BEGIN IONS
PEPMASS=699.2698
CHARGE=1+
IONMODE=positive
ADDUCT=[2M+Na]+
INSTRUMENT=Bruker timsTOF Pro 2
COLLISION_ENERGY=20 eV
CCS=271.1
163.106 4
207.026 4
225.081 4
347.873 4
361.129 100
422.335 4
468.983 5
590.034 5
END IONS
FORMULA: C17H23ClN2O3
SMILES: CCOc1cc(Cl)ccc1C(=O)N1CCC(N2CCOCC2)C1
NAME: 4-[1-(4-chloro-2-ethoxybenzoyl)pyrrolidin-3-yl]morpholine
